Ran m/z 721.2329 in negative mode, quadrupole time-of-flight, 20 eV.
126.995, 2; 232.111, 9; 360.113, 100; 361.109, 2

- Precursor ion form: [2M-H]-
- Write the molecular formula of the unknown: C18H20ClN3O3
- Total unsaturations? 10
- Structure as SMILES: CC1Cc2c(C(=O)N3CC(Oc4ccccc4Cl)C3)n[nH]c2C(C)O1
